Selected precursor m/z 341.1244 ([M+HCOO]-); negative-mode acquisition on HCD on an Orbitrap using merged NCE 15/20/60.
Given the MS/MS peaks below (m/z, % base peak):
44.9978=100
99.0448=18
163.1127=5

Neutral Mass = 296.1260
Precursor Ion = C16H21O8-
Formula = C15H20O6
Groups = ester, lactone, alcohol
Smiles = CC=C(C)C(=O)OC1C=CC(=O)OC1C=CC(O)C(C)O
Name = Phomopsolide B
Main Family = Diaporthaceae
